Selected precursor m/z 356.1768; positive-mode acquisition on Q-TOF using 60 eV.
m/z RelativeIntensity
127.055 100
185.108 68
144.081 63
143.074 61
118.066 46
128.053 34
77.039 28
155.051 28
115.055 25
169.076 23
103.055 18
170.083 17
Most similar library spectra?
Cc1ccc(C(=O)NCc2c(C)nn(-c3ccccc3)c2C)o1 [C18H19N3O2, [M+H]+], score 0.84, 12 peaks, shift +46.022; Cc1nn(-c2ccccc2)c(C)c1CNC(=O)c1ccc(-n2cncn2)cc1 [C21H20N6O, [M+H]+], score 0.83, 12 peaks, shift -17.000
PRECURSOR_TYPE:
[M+H]+
Theoretical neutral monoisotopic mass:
355.1685
Give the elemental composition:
C23H21N3O
Do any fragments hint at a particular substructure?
77.039 = phenyl
Resolved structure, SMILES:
Cc1nn(-c2ccccc2)c(C)c1CNC(=O)c1cccc2ccccc12
